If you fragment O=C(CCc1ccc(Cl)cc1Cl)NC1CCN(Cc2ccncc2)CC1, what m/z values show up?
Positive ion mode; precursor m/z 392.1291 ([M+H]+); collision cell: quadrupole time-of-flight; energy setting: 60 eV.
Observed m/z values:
m/z|intensity [%]|assignment
175.124|45|
172.993|28|C8H7Cl2+
158.977|44|C7H5Cl2+
147.106|10|C10H13N+
137.016|19|C8H6Cl+
121.077|17|C7H9N2+
119.061|12|
106.066|15|C7H8N+
102.047|12|C8H6+
96.082|11|C6H10N+
94.066|11|C6H8N+
92.051|100|C6H6N+
80.050|47|C5H6N+
70.066|17|C4H8N+
CCS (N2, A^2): 185.3
